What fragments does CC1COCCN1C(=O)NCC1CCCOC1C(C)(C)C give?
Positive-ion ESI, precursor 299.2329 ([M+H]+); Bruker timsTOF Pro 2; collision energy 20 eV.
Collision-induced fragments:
72.045 3 C3H6NO+
99.081 2 C6H11O+
102.092 28 C5H12NO+
128.071 31 C6H10NO2+
145.098 22 C6H13N2O2+
154.160 5 C10H20N+
155.144 12 C10H19O+
157.098 12 C7H13N2O2+
198.149 8 C11H20NO2+
299.233 100 C16H31N2O3+
Ion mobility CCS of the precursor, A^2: 172.9
